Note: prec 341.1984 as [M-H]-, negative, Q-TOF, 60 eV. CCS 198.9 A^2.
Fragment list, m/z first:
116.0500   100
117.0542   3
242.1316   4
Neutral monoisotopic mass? 342.2056
Formula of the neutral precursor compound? C19H26N4O2
Note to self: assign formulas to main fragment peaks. 242.1316 C14H16N3O-, 116.0500 C8H6N-
Top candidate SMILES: CC(C)(C)NC(=O)N1CCC(NC(=O)c2cc3ccccc3[nH]2)CC1
Proper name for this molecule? N-[1-(tert-butylcarbamoyl)piperidin-4-yl]-1H-indole-2-carboxamide
